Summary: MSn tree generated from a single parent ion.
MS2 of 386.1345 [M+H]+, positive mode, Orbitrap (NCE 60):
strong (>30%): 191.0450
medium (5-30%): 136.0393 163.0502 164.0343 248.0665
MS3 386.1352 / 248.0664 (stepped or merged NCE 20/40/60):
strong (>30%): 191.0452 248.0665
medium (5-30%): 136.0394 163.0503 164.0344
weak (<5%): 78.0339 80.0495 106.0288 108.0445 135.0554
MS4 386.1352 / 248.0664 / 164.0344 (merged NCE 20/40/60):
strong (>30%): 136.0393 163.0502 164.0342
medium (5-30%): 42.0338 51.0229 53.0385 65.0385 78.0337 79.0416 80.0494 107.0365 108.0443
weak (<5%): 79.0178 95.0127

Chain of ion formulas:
C19H20N3O6+, minus C8H10O2 gives C11H10N3O4+
FORMULA	C19H19N3O6
SMILES	COc1cccc(C2C3=C(COC3=O)Nc3c2c(=O)n(C)c(=O)n3C)c1OC
